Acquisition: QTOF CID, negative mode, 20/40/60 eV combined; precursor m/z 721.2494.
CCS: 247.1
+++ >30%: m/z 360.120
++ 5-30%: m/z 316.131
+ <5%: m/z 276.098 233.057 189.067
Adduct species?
[2M-H]-
Formula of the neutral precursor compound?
C17H19N3O6
Annotate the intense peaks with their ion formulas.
360.120 C17H18N3O6-, 316.131 C16H18N3O4-, 276.098 C13H14N3O4-
Give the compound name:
2-[4-(3-ethyl-2,4-dioxo-1,2,3,4-tetrahydroquinazoline-7-carbonyl)morpholin-2-yl]acetic acid
Putative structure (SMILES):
CCn1c(=O)[nH]c2cc(C(=O)N3CCOC(CC(=O)O)C3)ccc2c1=O
